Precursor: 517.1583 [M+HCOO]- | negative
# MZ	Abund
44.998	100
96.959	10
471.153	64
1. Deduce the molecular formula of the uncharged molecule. C23H28N4O3S2
2. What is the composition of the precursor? C24H29N4O5S2-
3. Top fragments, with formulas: 471.153 C23H27N4O3S2-
4. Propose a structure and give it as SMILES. Cc1ccc(-n2nc(C)c(S(=O)(=O)N3CCC(C(=O)NCc4cccs4)CC3)c2C)cc1
5. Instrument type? Orbitrap ID-X
6. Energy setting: 15% (normalized)
